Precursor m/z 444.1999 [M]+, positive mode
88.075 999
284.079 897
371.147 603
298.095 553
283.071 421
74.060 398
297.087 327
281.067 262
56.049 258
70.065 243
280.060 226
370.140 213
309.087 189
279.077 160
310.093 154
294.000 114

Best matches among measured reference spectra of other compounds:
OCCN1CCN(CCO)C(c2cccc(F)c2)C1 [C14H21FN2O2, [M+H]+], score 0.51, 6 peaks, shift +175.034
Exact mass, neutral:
444.2009
Candidate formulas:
C22H28N4O6 (-1.0 ppm), C22H34ClFN2O2S (-2.0 ppm), C15H33N4O9P (+4.4 ppm); 76 CHNOPSFCl formulas within 5 ppm
So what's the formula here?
C22H28N4O6
Which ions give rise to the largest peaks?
298.095 C16H14N2O4+; 284.079 C15H12N2O4+; 88.075 C4H10NO+
Any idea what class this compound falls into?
Anthraquinones
Can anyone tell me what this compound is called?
mitoxantrone
What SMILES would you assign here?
O=C1c2c(O)ccc(O)c2C(=O)c2c(NCCNCCO)ccc(NCCNCCO)c21
Which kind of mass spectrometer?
Orbitrap ID-X
CE:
stepped or merged NCE 20/30/60
